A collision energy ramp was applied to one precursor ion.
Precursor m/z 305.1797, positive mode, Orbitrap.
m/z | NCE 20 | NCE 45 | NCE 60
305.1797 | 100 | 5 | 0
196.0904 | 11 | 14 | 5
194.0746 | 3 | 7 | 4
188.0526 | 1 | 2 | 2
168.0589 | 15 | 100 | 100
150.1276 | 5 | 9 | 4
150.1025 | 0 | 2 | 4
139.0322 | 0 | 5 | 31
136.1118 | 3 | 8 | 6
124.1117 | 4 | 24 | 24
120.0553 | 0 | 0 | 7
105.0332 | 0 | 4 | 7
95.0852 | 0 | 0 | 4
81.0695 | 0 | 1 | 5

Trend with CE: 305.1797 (C16H25N4S+) dominant early, 168.0589 (C7H10N3S+) dominant late.
ADDUCT	[M+H]+
FRAGMENTS	196.0904 C9H14N3S+, 168.0589 C7H10N3S+, 139.0322 C6H7N2S+, 124.1117 C8H14N+
FORMULA	C16H24N4S
SMILES	N1(c2cc(C)nc(SC)n2)CC(N2CC3CCCC3C2)C1
